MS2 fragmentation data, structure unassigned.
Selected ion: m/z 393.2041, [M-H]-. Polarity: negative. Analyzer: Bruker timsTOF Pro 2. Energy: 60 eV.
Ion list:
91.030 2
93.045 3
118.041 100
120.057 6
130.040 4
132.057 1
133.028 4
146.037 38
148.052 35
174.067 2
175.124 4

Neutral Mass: 394.2117
Precursor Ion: C21H25N6O2-
Fragments: 175.124 C11H15N2-, 148.052 C7H6N3O-, 146.037 C7H4N3O-, 120.057 C6H6N3-, 118.041 C6H4N3-
Formula: C21H26N6O2
Rdbe: 12
Groups: amide, lactam, aniline nitrogen, pyridine, piperidine, piperazine
Smiles: CC1CCN(c2ccc(C(=O)Nc3cccnc3N3CCNC(=O)C3)cn2)CC1
